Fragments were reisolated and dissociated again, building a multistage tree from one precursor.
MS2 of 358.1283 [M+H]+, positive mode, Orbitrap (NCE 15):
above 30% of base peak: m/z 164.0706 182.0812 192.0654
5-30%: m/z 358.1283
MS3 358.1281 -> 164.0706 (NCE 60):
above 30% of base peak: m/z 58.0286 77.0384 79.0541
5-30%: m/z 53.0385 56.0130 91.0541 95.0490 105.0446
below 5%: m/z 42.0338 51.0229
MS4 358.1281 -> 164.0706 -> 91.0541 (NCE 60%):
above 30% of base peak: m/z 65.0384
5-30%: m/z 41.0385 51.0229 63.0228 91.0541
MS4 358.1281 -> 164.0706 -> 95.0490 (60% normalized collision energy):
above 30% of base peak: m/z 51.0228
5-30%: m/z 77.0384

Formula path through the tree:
C19H20NO6+ -(C10H10O4)-> C9H10NO2+ -(C2H3NO2)-> C7H7+
C19H20NO6+ -(C10H10O4)-> C9H10NO2+ -(C3H3NO)-> C6H7O+
{"formula": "C19H19NO6", "smiles": "COc1ccc(C(=O)COC(=O)CN2C(=O)C3CC=CCC3C2=O)cc1"}
